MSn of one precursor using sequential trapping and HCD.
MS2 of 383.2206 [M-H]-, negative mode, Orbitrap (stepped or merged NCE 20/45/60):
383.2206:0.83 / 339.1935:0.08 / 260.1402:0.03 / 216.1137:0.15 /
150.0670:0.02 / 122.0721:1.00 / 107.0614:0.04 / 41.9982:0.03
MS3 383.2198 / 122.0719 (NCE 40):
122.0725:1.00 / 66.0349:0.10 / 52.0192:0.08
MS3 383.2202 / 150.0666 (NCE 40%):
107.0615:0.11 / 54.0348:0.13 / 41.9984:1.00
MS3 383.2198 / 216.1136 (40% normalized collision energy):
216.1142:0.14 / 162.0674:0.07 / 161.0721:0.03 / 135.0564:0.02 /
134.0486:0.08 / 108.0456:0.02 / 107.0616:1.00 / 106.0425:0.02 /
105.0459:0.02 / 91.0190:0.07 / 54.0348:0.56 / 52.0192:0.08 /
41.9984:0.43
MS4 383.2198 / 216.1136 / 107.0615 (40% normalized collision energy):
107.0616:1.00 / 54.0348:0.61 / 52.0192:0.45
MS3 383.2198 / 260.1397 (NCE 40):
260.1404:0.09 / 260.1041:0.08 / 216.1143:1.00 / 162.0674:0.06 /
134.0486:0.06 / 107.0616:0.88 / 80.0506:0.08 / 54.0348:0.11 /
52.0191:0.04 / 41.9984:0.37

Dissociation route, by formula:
C20H27N6O2-, minus C14H19N3O2 gives C6H8N3-
C20H27N6O2-, minus C13H19N3O gives C7H8N3O-
C20H27N6O2-, minus C8H13N3O gives C12H14N3O-, minus C6H7NO gives C6H7N2-
C20H27N6O2-, minus C6H9N3 gives C14H18N3O2-
FORMULA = C20H28N6O2
SMILES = c1(C(=O)N2CCC(n3nnc4c3CCCC4)CC2)n[nH]c2c1CC(C)OC2C
